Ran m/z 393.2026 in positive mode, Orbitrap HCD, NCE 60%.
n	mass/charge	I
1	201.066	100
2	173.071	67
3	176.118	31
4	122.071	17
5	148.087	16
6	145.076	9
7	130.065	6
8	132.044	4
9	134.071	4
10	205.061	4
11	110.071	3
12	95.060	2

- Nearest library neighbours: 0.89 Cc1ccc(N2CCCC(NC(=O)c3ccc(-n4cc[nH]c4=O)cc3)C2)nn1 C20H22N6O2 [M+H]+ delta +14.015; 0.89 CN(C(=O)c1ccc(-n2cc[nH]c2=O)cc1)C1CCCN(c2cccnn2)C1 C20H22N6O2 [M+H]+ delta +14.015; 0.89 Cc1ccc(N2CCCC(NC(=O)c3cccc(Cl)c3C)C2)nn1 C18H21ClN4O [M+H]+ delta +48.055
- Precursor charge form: [M+H]+
- How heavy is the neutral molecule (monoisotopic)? 392.1961
- What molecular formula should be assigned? C21H24N6O2
- Which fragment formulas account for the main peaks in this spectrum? 201.066 C11H9N2O2+, 176.118 C10H14N3+, 173.071 C10H9N2O+, 148.087 C8H10N3+, 145.076 C9H9N2+, 132.044 C8H6NO+, 130.065 C9H8N+, 122.071 C6H8N3+
- Groups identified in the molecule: amide, benzene ring, piperidine, imidazole
- Molecular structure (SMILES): Cc1ccc(N2CCCC(NC(=O)c3ccc(-n4c(C)c[nH]c4=O)cc3)C2)nn1
